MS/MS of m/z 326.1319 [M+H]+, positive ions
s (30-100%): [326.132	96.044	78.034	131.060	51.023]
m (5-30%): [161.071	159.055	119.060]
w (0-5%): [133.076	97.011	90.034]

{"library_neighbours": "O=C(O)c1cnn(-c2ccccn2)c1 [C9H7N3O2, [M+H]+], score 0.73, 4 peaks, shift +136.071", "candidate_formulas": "C18H19N3OS (-0.8 ppm), C12H18F3N3O4 (-1.0 ppm), C11H21F5NO2P (+5.0 ppm); 22 CHNOPSFCl formulas within 5 ppm", "formula": "C18H19N3OS", "fragments": "161.071 C9H9N2O+; 159.055 C9H7N2O+; 133.076 C8H9N2+; 131.060 C8H7N2+; 119.060 C7H7N2+; 96.044 C5H6NO+; 78.034 C5H4N+; 51.023 C4H3+", "smiles": "Cc1nc2ccccn2c1C(=O)N1CCC(c2cccs2)CC1", "instrument": "Orbitrap ID-X, MSn scans merged into one pseudo-MS2", "collision_energy": "stepped or merged NCE 20/40/60"}
